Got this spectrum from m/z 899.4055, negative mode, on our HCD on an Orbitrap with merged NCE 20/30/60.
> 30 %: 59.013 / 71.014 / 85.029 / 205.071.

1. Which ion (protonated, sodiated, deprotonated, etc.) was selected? [M+Cl]-
2. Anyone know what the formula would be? C41H68O19
3. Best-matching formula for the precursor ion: C41H68ClO19-
4. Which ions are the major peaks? 205.071 C8H13O6-; 85.029 C4H5O2-; 59.013 C2H3O2-
5. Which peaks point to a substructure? 59.013 = acetate or sugar cross-ring ion
6. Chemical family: Terpene glycosides
7. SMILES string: C=CC(C)(O)CCC=C(C)CCC=C(C)COC1OC(C)C(OC2OC(C)C(OC3OC(C)C(OC4OC(C)C(OC(C)=O)C(O)C4O)C(O)C3O)C(O)C2O)C(O)C1O
